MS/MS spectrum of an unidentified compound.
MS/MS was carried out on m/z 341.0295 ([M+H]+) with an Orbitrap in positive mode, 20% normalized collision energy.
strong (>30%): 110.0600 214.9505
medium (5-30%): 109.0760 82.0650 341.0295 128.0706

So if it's [M+H]+, the molecule itself is 341.0295 - 1.0073 = 340.0222 Da.
Allowing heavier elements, C14H14BrFN2O2 fits at -0.1 ppm (RDBE 8).
Annotated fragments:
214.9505 C8H5BrFO+, loss of C6H10N2O
110.0600 C6H8NO+, loss of C8H7BrFNO
109.0760 C6H9N2+, loss of C8H6BrFO2
82.0650 C5H8N+, loss of C9H7BrFNO2
Which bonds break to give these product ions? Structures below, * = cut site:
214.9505 *C(=O)c1cc(F)cc(Br)c1C
110.0600 *Cc1coc(CC)n1
The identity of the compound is N(Cc1coc(CC)n1)C(=O)c1cc(F)cc(Br)c1C, formula C14H14BrFN2O2.
